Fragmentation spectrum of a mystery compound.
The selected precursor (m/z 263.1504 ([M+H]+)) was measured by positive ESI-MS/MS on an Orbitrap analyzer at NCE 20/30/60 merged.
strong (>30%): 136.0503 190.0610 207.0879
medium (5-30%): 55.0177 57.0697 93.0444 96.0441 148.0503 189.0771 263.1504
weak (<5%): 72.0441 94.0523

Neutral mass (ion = [M+H]+): 263.1504 - 1.0073 = 262.1431 Da.
Entry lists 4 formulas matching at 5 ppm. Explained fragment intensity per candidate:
C13H18N4O2 +0.6 ppm, 100%
C13H26OS2 +2.4 ppm, 19%
C10H19FN4O3 -3.8 ppm, 9%
C8H19ClN8 +3.8 ppm, 80%
C13H18N4O2 accounts for m/z 96.0441 as C5H6NO+, something the runner-up C8H19ClN8 cannot do.
With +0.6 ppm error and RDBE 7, C13H18N4O2 fits the fragments better than the alternatives.
Fragment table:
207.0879 C9H11N4O2+, loss of butene (C4H8)
190.0610 C9H8N3O2+, loss of C4H11N
189.0771 C9H9N4O+, loss of C4H10O
148.0503 C7H6N3O+, loss of C6H13NO
136.0503 C6H6N3O+, loss of C7H13NO
96.0441 C5H6NO+, loss of C8H13N3O
57.0697 C4H9+, loss of C9H10N4O2; butyl cation
55.0177 C3H3O+, loss of C10H16N4O
Interpreted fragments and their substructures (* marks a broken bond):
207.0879 *NC(=O)CCn1nc2ccccn2c1=O
190.0610 *C(=O)CCn1nc2ccccn2c1=O
148.0503 *Cn1nc2ccccn2c1=O
136.0503 *n1nc2ccccn2c1=O
So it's CC(C)(C)NC(=O)CCn1nc2ccccn2c1=O, which fits C13H18N4O2.
